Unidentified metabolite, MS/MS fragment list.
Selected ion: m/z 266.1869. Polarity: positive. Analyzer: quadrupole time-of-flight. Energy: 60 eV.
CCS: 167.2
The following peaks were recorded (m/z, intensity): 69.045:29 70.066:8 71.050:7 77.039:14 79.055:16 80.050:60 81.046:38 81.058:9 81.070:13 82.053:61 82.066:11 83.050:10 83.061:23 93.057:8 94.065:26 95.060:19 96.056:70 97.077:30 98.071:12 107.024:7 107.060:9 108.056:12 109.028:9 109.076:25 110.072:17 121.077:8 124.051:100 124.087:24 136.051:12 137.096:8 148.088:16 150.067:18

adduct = [M+H]+
neutral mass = 265.1790
precursor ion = C14H24N3O2+
fragments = 124.051 C5H6N3O+; 96.056 C4H6N3+; 82.053 C4H6N2+; 81.046 C4H5N2+; 80.050 C5H6N+
formula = C14H23N3O2
groups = amide, pyrazole
smiles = CC(C)c1nn(C)cc1NC(=O)C1CCCOC1C
